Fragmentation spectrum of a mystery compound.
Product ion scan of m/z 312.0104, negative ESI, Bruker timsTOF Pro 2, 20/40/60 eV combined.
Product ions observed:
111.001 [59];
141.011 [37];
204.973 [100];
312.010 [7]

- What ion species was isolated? [M-H]-
- Calculate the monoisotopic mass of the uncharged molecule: 313.0176
- Which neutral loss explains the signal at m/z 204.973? C6H5NO
- Which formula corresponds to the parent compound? C13H12ClNO4S
- Ring/double-bond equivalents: 8
- Please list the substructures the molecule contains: phenol, methoxy, aniline nitrogen, sulfonamide, benzene ring, aryl chloride
- Structure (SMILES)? Clc1ccc(OC)c(S(=O)(=O)Nc2ccccc2O)c1
